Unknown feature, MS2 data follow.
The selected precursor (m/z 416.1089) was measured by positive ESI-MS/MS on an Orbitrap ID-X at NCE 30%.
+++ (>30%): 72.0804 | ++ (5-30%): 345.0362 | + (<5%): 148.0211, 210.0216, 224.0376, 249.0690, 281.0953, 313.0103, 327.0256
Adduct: [M+H]+
Precursor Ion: C20H22N3O3S2+
Formula: C20H21N3O3S2
Smiles: c12c(sc(NC(=O)c3nc4ccccc4s3)c1C(=O)OC)CN(C(C)C)CC2
